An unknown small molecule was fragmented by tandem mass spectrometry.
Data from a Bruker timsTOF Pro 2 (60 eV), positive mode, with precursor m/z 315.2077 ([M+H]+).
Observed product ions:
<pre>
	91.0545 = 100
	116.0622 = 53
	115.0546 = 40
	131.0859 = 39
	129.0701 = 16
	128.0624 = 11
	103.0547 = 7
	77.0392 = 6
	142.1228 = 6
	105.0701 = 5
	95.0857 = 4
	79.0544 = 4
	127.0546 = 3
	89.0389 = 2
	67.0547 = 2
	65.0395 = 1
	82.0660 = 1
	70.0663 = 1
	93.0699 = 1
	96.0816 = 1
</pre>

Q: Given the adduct [M+H]+, what is the neutral mass? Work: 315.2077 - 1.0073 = 314.2004 Da.
Taking C19H26N2O2 from the 19 candidates at 10 ppm (+3.2 ppm error, RDBE 8).
My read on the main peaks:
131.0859 C10H11+, loss of C9H16N2O2
129.0701 C10H9+, loss of C9H18N2O2
128.0624 C10H8+, loss of C9H19N2O2
116.0622 C9H8+, loss of C10H19N2O2
115.0546 C9H7+, loss of C10H20N2O2
103.0547 C8H7+, loss of C11H20N2O2
91.0545 C7H7+, loss of C12H20N2O2; benzyl/tropylium
Confirmed: O=C(NCc1ccc(C2CC2)cc1)N1CCC(C2CCOC2)C1 (C19H26N2O2).
